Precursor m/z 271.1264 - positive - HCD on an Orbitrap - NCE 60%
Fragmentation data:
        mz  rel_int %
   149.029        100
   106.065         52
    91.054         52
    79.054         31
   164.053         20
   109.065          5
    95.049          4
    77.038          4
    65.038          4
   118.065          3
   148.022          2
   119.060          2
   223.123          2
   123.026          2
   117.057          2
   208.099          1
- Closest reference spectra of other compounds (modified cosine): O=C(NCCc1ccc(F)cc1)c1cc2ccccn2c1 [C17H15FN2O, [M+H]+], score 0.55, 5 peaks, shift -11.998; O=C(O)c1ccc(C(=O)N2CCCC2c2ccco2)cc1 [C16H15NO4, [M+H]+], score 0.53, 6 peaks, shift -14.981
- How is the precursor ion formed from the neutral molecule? [M+H]+
- Possible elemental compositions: C10H17F3N2O3 (0.0 ppm), C16H18N2S (+0.2 ppm), C13H16F2N2O2 (+4.2 ppm); 11 CHNOPSFCl formulas within 5 ppm
- What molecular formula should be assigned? C16H18N2S
- Which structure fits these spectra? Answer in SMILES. CSC(=Nc1ccc(C)cc1)Nc1ccc(C)cc1
